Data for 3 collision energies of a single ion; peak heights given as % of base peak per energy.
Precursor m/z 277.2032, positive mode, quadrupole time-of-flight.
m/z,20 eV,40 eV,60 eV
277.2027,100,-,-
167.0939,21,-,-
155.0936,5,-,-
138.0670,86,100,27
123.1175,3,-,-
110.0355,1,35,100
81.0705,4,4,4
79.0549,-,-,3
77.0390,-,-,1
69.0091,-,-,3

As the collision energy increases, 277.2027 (C15H25N4O+) gives way to 110.0355 (C4H4N3O+) as the dominant ion.
1. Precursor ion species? [M+H]+
2. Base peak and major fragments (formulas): 167.0939 C7H11N4O+, 138.0670 C6H8N3O+, 110.0355 C4H4N3O+
3. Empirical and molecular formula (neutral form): C15H24N4O
4. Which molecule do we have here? 6-(2-ethyl-5-methyl-2H-1,2,3-triazole-4-carbonyl)-9-methyl-6-azaspiro[3.5]nonane
5. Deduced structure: c1(C)nn(CC)nc1C(=O)N1CCC(C)C2(CCC2)C1
